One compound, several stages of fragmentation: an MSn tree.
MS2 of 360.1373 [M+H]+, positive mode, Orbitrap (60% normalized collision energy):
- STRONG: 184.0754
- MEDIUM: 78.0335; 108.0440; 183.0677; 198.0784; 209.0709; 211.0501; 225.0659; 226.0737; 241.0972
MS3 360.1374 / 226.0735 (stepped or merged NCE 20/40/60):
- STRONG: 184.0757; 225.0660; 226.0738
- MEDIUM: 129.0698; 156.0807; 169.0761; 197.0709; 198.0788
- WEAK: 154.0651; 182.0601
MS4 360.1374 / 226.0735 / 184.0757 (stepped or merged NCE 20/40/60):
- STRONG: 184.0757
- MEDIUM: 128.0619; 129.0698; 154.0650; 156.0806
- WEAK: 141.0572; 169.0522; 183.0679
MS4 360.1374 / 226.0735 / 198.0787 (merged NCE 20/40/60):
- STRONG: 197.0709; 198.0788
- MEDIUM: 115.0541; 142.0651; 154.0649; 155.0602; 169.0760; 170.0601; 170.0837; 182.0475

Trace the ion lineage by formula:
C18H22N3O3S+, minus C5H12NOS gives C13H10N2O2+, minus CNO gives C12H10NO+
C18H22N3O3S+, minus C5H12NOS gives C13H10N2O2+, minus CO gives C12H10N2O+
1. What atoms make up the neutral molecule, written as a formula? C18H21N3O3S
2. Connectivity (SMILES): c1(OC)cccnc1C(=O)Nc1cccc(CN=S2(=O)CCCC2)c1
